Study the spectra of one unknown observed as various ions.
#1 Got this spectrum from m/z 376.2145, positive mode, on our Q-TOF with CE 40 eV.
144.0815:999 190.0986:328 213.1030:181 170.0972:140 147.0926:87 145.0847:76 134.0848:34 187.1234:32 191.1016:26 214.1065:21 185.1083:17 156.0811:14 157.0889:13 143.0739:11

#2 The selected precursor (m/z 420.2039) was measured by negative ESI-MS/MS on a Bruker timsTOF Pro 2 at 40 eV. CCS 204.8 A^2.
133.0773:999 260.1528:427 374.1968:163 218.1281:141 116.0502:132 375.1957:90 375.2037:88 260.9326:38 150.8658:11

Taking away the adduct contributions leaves 375.2072 from 376.2145 as [M+H]+; 375.2057 from 420.2039 as [M+HCOO]-.
Q: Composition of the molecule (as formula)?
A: C22H25N5O
Q: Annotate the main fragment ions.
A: from the [M+H]+ precursor, 213.1030 C13H13N2O+; 190.0986 C10H12N3O+; 170.0972 C12H12N+; 147.0926 C9H11N2+; 144.0815 C10H10N+
Q: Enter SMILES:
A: O=C(NCCc1cnc(C2CC2)nc1)N1CCCn2c(cc3ccccc32)C1
